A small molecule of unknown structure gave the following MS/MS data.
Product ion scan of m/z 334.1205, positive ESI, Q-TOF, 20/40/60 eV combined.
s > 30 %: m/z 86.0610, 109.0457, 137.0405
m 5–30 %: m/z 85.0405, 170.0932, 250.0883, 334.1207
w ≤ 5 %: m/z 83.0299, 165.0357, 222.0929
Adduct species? [M+H]+
MolecularFormula: C16H16FN3O4
Structural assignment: Cc1nnc(C2COCCN2C(=O)C2Cc3cc(F)ccc3O2)o1
